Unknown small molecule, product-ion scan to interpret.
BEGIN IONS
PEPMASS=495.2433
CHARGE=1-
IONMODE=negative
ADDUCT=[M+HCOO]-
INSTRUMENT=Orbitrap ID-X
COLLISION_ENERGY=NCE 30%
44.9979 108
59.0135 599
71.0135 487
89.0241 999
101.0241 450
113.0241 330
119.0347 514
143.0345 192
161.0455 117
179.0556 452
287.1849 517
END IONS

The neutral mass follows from [M+HCOO]- as 495.2433 - 44.9982 = 450.2451 Da.
Even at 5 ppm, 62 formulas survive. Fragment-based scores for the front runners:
C18H30N10O4 -0.1 ppm, 100%
C25H38O5S +2.4 ppm, 100%
C21H38O10 -3.1 ppm, 100%
Equal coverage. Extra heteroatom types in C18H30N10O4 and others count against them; C21H38O10 stands (-3.1 ppm, RDBE 3).
Reading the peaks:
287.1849 C15H27O5-, loss of C7H12O7
179.0556 C6H11O6-, loss of C16H28O6
143.0345 C6H7O4-, loss of C16H32O8
119.0347 C4H7O4-, loss of C18H32O8
113.0241 C5H5O3-, loss of C17H34O9; hexuronic-acid or hexose ring fragment
101.0241 C4H5O3-, loss of C18H34O9
89.0241 C3H5O3-, loss of C19H34O9
71.0135 C3H3O2-, loss of C19H36O10
59.0135 C2H3O2-, loss of C20H36O10; acetate or sugar cross-ring ion
Which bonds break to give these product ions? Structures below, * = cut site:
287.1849 *OC1C(C(C)(C)O)CCC2(CO)C(O)CCC(C)(O)C12
179.0556 *OC1OC(CO)C(O)C(O)C1O
119.0347 *OC(CO)C(O)C(*)O
101.0241 *C(O)C(O)C(*)CO
Identified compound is Dictamnoside D; C21H38O10; CC(C)(O)C1CCC2(CO)C(O)CCC(C)(O)C2C1OC1OC(CO)C(O)C(O)C1O
A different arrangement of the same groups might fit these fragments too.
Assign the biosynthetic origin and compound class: Terpenoids / Sesquiterpenoids / Eudesmane sesquiterpenoids
